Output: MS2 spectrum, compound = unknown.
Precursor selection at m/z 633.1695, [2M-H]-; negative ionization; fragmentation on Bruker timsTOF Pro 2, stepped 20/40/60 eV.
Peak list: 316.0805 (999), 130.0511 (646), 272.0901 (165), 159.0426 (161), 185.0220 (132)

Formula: C14H14F3NO4
Groups: carboxylic acid, amide, benzene ring, morpholine, trifluoromethyl
Smiles: O=C(O)C1COCCN1C(=O)Cc1ccc(C(F)(F)F)cc1
